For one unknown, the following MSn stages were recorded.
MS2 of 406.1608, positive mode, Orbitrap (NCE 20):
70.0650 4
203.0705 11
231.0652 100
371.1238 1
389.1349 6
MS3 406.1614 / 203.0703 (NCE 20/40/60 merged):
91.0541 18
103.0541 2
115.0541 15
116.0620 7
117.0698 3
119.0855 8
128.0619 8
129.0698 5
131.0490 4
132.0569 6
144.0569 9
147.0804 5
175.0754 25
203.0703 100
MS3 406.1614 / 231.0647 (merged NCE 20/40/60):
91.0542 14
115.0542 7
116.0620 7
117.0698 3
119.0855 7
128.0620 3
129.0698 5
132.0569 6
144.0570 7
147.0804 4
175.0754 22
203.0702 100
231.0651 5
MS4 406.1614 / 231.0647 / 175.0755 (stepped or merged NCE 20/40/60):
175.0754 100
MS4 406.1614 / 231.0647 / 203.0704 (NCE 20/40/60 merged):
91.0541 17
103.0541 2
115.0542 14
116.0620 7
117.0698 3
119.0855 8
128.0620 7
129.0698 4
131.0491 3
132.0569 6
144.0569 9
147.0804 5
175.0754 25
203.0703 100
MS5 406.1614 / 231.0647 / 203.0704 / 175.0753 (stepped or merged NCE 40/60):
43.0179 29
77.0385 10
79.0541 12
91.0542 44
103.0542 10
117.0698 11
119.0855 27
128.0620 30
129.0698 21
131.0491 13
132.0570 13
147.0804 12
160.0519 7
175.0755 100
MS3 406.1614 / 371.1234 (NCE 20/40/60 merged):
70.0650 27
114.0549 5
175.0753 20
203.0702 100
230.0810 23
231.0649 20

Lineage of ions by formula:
C19H24N3O7+, minus C7H13N3O4 gives C12H11O3+
C19H24N3O7+, minus C6H13N3O3 gives C13H11O4+, minus C2O2 gives C11H11O2+
C19H24N3O7+, minus C6H13N3O3 gives C13H11O4+, minus CO gives C12H11O3+, minus CO gives C11H11O2+
C19H24N3O7+, minus H5NO gives C19H19N2O6+
{"adduct": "[M+H]+", "formula": "C19H23N3O7", "smiles": "Cc1cc(O)c2c(C)c(CC(=O)NC(CCCNC(N)=O)C(=O)O)c(=O)oc2c1", "name": "EiM07-28518"}
